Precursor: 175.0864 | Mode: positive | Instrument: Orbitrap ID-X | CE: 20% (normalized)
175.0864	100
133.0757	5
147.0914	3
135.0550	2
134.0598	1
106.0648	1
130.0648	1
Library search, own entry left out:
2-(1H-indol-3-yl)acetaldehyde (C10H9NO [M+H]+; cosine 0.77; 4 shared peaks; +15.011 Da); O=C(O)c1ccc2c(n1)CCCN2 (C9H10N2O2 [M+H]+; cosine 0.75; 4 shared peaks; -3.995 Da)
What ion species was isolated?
[M+H]+
What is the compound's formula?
C10H10N2O
Annotate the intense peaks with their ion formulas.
147.0914 C9H11N2+; 133.0757 C8H9N2+
What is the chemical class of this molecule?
Pyrazolines
What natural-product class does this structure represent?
Alkaloids; Anthranilic acid alkaloids
Groups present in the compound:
lactam; benzene ring
What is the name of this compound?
edaravone
Elucidated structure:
CC1=NN(c2ccccc2)C(=O)C1
